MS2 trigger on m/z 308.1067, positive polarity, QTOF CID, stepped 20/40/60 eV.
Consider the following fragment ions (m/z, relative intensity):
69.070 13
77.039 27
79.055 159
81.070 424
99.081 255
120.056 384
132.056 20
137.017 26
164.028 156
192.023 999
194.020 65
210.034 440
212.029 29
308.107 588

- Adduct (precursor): [M+H]+
- Give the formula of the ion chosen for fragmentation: C14H18N3O3S+
- Fragment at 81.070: C6H9+
- Lost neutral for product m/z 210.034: C6H10O
- Chemical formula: C14H17N3O3S
- How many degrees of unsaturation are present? 8
- Structure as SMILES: Cn1cc(-c2nc(C(=O)OCC3CCCOC3)cs2)cn1
